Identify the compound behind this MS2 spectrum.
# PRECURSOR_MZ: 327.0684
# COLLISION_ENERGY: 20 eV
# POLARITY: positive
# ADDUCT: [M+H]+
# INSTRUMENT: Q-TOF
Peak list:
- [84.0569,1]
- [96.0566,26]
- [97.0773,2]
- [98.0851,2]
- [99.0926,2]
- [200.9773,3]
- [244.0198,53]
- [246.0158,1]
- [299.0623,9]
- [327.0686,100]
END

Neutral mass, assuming [M+H]+: 327.0684 - 1.0073 = 326.0611 Da.
Of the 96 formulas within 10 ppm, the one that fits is C13H15ClN4O2S (+2.1 ppm, RDBE 8).
Subformula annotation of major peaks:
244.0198 C10H11ClNO2S+, loss of C3H5N3
96.0566 C4H6N3+, loss of C9H10ClNO2S
Matched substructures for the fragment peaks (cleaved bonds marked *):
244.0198 *CN(C)C1CS(=O)(=O)c2ccc(Cl)cc21
96.0566 *Cc1cnnn1C
Formula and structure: C13H15ClN4O2S; CN(Cc1cnnn1C)C1CS(=O)(=O)c2ccc(Cl)cc21
